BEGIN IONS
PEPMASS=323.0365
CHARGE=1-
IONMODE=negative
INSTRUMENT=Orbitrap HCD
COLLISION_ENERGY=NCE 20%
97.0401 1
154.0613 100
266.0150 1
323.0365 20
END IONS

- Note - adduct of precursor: [M-H]-
- what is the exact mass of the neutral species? 324.0448
- Possible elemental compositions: C8H13ClF4N4OS (+0.9 ppm), C11H17O7PS (+1.6 ppm), C12H13N4O3PS (-2.5 ppm), C13H13ClN4O2S (-3.1 ppm); 52 CHNOPSFCl formulas within 5 ppm
- What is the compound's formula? C13H13ClN4O2S
- Substructure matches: aniline nitrogen, benzene ring, pyrimidine, aryl chloride
- Top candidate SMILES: Cn1c(NC(=S)Nc2ccc(Cl)cc2)cc(=O)n(C)c1=O
